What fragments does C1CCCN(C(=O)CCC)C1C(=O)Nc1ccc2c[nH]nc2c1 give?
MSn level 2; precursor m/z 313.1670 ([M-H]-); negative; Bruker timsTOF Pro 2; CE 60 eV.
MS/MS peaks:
strong (>30%): 104.0495 132.0563
medium (5-30%): 91.0291
weak (<5%): 103.0419 142.0405 158.0345 243.1228 244.1305
Ion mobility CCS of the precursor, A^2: 202.3
